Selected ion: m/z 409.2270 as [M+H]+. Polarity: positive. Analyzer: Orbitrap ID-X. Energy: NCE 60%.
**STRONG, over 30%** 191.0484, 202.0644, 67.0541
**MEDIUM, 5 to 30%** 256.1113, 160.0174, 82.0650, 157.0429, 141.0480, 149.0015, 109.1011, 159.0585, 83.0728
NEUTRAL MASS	408.2195
PRECURSOR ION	C20H33N4O3S+
FRAGMENTS	202.0644 C7H12N3O2S+, 191.0484 C6H11N2O3S+, 67.0541 C5H7+
FORMULA	C20H32N4O3S
RDBE	7
GROUPS	amide; sulfonamide; piperidine; imidazole
SMILES	CC(C)n1cnc(S(=O)(=O)N2CCC(C(=O)NCCC3=CCCCC3)CC2)c1
NAME	N-[2-(CYCLOHEX-1-EN-1-YL)ETHYL]-1-{[1-(PROPAN-2-YL)-1H-IMIDAZOL-4-YL]SULFONYL}PIPERIDINE-4-CARBOXAMIDE
